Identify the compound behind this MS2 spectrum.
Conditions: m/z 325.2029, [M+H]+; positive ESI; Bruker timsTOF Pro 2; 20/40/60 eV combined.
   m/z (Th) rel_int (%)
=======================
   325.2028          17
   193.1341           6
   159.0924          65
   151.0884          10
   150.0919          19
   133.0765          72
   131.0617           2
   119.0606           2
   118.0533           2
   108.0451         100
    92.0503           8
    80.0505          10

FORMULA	C19H24N4O
RDBE	10
GROUPS	secondary amine; benzene ring; pyridine; imidazole
NAME	[1-(1-methyl-1H-1,3-benzodiazol-2-yl)ethyl]({[6-(propan-2-yloxy)pyridin-3-yl]methyl})amine
SMILES	CC(C)Oc1ccc(CNC(C)c2nc3ccccc3n2C)cn1
